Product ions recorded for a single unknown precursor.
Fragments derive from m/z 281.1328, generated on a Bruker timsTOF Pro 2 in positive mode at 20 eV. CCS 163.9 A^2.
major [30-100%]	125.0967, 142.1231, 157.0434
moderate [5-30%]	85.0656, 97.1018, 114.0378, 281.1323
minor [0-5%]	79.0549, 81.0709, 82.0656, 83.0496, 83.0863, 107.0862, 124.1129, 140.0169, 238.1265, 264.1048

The [M+H]+ assignment implies a neutral mass of 281.1328 - 1.0073 = 280.1255 Da.
24 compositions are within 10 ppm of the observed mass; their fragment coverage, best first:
C14H20N2O2S +3.5 ppm, 100%
C11H21FN2O3S -0.6 ppm, 97%
C11H18F2N2O4 +7.4 ppm, 95%
C11H24N2O2S2 -8.6 ppm, 80%
Tie-break: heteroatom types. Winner C14H20N2O2S (+3.5 ppm, RDBE 6); runner-up C11H21FN2O3S needs more element kinds.
Sub-formulas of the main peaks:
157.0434 C6H9N2OS+, loss of C8H12O
142.1231 C8H16NO+, loss of C6H5NOS
125.0967 C8H13O+, loss of C6H8N2OS
114.0378 C5H8NS+, loss of C9H13NO2
85.0656 C5H9O+, loss of C9H12N2OS
Fragment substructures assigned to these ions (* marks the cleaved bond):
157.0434 *NC(=O)Nc1cscc1C
142.1231 *NC1(C2CCCCO2)CC1
125.0967 *C1(C2CCCCO2)CC1
114.0378 *Nc1cscc1C
In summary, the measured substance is C1CC1(NC(=O)Nc1cscc1C)C1CCCCO1, of composition C14H20N2O2S.
